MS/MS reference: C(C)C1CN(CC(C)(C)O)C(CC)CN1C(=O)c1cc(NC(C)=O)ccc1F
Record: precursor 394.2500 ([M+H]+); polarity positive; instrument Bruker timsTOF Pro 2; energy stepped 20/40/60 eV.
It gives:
83.0297/4 110.0409/12(C6H5FN+) 111.0251/7 126.1285/8(C8H16N+) 138.0359/6(C7H5FNO+) 139.0199/4 152.0515/7(C8H7FNO+) 180.0464/100(C9H7FNO2+) 251.1196/11(C13H16FN2O2+) 305.1661/39(C17H22FN2O2+) 376.2401/41(C21H31FN3O2+) 394.2512/80(C21H33FN3O3+)
CCS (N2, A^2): 191.3
